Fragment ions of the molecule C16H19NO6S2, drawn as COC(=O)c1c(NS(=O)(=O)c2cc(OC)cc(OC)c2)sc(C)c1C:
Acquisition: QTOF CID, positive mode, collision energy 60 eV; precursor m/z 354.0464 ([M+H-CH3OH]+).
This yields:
77.0397 = 40;
80.0503 = 39;
97.0114 = 84;
98.0192 = 72;
107.0136 = 44;
110.0067 = 49;
122.0369 = 100;
124.0224 = 80;
125.0299 = 93;
138.0016 = 77;
152.0174 = 29;
153.0251 = 54
CCS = 177.8
